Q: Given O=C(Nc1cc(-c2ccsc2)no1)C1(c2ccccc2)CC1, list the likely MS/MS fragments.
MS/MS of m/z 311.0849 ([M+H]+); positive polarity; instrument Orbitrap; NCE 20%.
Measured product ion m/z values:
strong, 30-100% | 311.085 [C17H15N2O2S+],145.065 [C10H9O+],117.070 [C9H9+]
medium, 5-30% | 216.034 [C11H8N2OS+],202.086
weak, 0-5% | 268.079,168.011,150.001 [C7H4NOS+],79.021
